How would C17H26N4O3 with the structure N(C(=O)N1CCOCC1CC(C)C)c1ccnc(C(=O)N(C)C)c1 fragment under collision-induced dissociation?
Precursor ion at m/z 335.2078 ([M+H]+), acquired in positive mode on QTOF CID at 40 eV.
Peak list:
strong (>30%): 192.0770 [C9H10N3O2+] 119.0245 [C6H3N2O+] 147.0192 [C7H3N2O2+]
medium (5-30%): 137.0352 144.1387 [C8H18NO+]
weak (<5%): 114.0553 [C5H8NO2+] 165.0297 83.0860 [C6H11+] 88.0398 [C3H6NO2+]
Collision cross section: 186.8
